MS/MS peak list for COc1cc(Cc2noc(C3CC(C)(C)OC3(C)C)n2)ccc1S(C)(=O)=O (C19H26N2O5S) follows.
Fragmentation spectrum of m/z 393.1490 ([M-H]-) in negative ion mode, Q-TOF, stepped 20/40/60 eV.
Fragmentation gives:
115.0301 2
145.0399 4
159.0565 5 C9H7N2O-
161.0356 10
196.0046 8
209.0026 41
223.0187 31
224.0267 55
226.0244 3
239.0502 3
242.1164 2 C15H16NO2-
251.0125 2 C10H7N2O4S-
251.1213 2
378.1245 14 C18H22N2O5S-
378.1383 3 C19H24NO5S-
393.1492 100 C19H25N2O5S-
Ion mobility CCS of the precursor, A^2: 199.4
